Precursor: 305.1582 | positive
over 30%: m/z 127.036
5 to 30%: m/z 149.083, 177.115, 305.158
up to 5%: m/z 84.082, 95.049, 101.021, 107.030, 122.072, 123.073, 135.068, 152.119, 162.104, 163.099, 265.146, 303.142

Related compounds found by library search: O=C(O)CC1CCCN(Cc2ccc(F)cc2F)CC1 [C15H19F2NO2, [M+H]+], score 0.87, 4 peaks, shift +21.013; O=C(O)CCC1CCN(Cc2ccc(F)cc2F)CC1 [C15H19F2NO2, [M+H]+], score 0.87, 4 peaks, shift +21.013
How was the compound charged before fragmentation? [M+H]+
What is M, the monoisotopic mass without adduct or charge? 304.1500
Formula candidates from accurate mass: C16H18F2N4 (+3.2 ppm), C10H20F4N4O2 (-4.3 ppm), C11H24F3N2O2P (-6.0 ppm); 24 CHNOPSFCl formulas within 10 ppm
Which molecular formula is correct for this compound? C16H18F2N4
Functional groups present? benzene ring, piperidine, pyrimidine, aryl fluoride
Molecular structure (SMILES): Fc1ccc(CNc2cc(N3CCCCC3)ncn2)cc1F
Identify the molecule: N-[(3,4-difluorophenyl)methyl]-6-(piperidin-1-yl)pyrimidin-4-amine
Instrument: Bruker timsTOF Pro 2
Which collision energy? 40 eV
CCS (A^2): 173.4
